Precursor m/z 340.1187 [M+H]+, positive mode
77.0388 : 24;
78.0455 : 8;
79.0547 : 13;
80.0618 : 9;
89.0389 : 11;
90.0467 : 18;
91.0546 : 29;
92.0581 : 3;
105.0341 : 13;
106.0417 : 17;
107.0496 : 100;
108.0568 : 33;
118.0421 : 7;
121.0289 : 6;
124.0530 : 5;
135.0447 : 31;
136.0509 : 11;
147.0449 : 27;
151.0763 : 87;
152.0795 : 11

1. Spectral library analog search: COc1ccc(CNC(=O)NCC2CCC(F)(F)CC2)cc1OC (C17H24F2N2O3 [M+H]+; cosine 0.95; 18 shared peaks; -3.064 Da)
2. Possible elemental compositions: C16H18FNO6 (-1.2 ppm), C19H17NO5 (+2.2 ppm), C18H18N3O2P (-6.6 ppm); 68 CHNOPSFCl formulas within 10 ppm
3. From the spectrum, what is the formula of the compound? C19H17NO5
4. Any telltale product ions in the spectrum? 107.0496 = hydroxybenzyl; 91.0546 = benzyl/tropylium; 77.0388 = phenyl
5. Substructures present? amide, methoxy, benzene ring
6. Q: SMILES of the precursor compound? COc1ccc(CNC(=O)c2cc(=O)c3ccccc3o2)cc1OC
7. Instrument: Bruker timsTOF Pro 2
8. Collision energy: 60 eV
9. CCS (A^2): 188.4
